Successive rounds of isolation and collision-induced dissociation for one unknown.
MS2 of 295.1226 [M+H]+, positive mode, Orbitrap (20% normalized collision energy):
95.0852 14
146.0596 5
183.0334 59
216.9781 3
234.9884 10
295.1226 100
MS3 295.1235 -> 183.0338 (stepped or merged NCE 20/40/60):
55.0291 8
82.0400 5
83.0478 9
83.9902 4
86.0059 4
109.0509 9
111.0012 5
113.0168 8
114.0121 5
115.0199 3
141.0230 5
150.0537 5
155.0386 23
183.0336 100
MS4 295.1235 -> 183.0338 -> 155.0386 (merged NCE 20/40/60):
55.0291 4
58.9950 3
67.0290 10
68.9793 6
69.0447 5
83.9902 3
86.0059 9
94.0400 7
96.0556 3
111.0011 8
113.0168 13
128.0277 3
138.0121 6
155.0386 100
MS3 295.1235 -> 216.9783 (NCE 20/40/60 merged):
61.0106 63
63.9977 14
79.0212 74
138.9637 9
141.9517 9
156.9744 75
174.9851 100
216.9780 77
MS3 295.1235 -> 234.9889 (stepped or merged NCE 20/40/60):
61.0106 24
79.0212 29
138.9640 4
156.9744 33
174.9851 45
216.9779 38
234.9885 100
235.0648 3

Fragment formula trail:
C13H19N4O2S+ -(C7H12O)-> C6H7N4OS+ -(CO)-> C5H7N4S+
{"formula": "C13H18N4O2S", "smiles": "CC1CC(Nc2ncc3c(n2)SCC(=O)N3)CCC1O"}
